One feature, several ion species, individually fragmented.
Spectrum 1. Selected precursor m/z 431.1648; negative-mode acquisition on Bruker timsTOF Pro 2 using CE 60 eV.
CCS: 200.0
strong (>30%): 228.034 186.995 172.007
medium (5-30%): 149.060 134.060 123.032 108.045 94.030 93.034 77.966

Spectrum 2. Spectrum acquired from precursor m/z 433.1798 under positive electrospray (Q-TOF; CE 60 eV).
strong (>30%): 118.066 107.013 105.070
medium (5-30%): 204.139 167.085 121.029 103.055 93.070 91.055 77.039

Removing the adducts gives 432.1721 from 431.1648 as [M-H]-; 432.1725 from 433.1798 as [M+H]+.
Proposed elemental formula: C22H28N2O5S
What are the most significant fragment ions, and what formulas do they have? from the [M-H]- precursor, 228.034 C9H10NO4S-; 186.995 C6H5NO4S-; 172.007 C6H6NO3S-; 149.060 C9H9O2-; 77.966 NO2S-
Output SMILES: O=S(=O)(NCc1ccccc1CN1CCC(O)CC1)c1cccc2c1OCCCO2
Any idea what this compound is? N-({2-[(4-hydroxypiperidin-1-yl)methyl]phenyl}methyl)-3,4-dihydro-2H-1,5-benzodioxepine-6-sulfonamide
